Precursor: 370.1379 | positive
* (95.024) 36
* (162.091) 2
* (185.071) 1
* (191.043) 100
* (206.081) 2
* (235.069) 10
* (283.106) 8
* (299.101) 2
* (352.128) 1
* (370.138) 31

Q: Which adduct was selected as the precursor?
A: [M+H]+
Q: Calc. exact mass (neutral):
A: 369.1300
Q: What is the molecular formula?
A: C17H18F3N3O3
Q: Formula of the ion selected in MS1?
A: C17H19F3N3O3+
Q: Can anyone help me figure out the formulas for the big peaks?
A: 235.069 C9H10F3N2O2+; 191.043 C7H6F3N2O+; 95.024 C4H3N2O+
Q: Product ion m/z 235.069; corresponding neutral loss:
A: C8H9NO
Q: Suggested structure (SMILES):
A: O=C(c1cnn(CCC(F)(F)F)c1)N1CCOC(c2cccc(O)c2)C1
Q: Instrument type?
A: Bruker timsTOF Pro 2
Q: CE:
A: 20/40/60 eV combined
Q: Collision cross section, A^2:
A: 184.4
